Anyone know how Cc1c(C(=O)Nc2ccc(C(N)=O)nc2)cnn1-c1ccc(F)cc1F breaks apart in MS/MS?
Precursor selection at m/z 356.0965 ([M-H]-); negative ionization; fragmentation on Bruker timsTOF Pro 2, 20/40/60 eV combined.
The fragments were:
356.0968 999 "C17H12F2N5O2-", 193.0582 392 "C10H7F2N2-", 173.0520 855 "C10H6FN2-", 172.0441 124, 153.0454 23 "C10H5N2-", 136.0515 433 "C6H6N3O-", 128.0315 154, 93.0452 106 "C5H5N2-"
CCS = 196.7
